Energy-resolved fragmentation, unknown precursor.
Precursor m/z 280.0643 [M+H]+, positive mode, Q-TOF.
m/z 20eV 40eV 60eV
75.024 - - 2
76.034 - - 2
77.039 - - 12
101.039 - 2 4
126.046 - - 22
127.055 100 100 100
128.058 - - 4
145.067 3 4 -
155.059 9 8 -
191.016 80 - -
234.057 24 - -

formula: C13H13NO4S
smiles: c12ccccc1ccc(S(=O)(=O)NC(C)C(=O)O)c2
name: (2R)-2-(naphthalene-2-sulfonamido)propanoic acid
